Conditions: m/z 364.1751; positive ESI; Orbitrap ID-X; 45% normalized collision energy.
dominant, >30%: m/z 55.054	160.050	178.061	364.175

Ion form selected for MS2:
[M+Na]+
Neutral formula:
C18H23N5O2
Identify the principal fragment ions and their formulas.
160.050 C8H6N3O+; 55.054 C4H7+
What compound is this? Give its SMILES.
Cc1ccn2ncc(C(=O)N3CCCC(C(=O)NCC4CC4)C3)c2n1
